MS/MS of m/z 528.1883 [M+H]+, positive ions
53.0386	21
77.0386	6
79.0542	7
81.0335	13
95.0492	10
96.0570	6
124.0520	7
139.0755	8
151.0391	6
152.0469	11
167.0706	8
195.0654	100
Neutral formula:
C27H29NO10
Name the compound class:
Benzene and substituted derivatives / Benzoic acids and derivatives
Annotated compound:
Pirozadil
In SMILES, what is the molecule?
COc1cc(C(=O)OCc2cccc(COC(=O)c3cc(OC)c(OC)c(OC)c3)n2)cc(OC)c1OC
Which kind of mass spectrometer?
Orbitrap ID-X, MSn scans merged into one pseudo-MS2
Energy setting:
NCE 20/30/40/60 merged
